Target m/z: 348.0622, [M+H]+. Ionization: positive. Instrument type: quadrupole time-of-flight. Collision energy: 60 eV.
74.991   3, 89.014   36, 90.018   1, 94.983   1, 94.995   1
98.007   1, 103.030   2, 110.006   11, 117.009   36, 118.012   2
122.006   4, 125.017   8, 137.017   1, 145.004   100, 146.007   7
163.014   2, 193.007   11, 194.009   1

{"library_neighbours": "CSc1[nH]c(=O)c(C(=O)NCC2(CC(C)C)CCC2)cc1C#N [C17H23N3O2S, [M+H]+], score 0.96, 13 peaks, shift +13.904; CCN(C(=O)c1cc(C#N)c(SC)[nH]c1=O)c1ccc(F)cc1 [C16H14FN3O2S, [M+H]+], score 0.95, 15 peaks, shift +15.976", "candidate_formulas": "C14H5F4N7 (+1.9 ppm), C16H11F2N3O2S (+2.6 ppm), C13H10ClN7O3 (+4.5 ppm); 109 CHNOPSFCl formulas within 10 ppm", "formula": "C16H11F2N3O2S", "fragments": "193.007 C8H5N2O2S+, 145.004 C7HN2O2+, 122.006 C6H4NS+, 117.009 C6HN2O+, 110.006 C5H4NS+", "rdbe": "12", "groups": "amide, nitrile, thioether, benzene ring, pyridine, aryl fluoride", "smiles": "CSc1[nH]c(=O)c(C(=O)N2CCc3c(F)cc(F)cc32)cc1C#N"}
